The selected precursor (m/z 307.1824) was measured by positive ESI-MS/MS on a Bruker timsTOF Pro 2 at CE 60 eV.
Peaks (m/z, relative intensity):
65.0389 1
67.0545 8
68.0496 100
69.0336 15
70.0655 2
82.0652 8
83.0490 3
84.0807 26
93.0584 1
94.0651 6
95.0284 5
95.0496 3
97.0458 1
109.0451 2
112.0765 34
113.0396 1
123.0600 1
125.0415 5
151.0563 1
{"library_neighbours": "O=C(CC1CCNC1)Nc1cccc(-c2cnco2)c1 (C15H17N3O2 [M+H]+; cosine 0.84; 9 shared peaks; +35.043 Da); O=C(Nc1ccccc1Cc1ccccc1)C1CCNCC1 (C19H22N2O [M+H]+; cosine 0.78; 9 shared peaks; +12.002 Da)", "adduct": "[M+H]+", "candidate_formulas": "C19H27ClO (+0.3 ppm), C17H23FN2O2 (+2.5 ppm), C12H24ClFN6 (+5.3 ppm), C10H20F2N8O (+7.5 ppm), C14H27FN2O2S (-8.5 ppm); 17 CHNOPSFCl formulas within 10 ppm", "formula": "C17H23FN2O2", "smiles": "O=C(CC1CCNC1)N1CCC(Oc2cccc(F)c2)CC1", "name": "1-[4-(3-fluorophenoxy)piperidin-1-yl]-2-[(3S)-pyrrolidin-3-yl]ethan-1-one"}
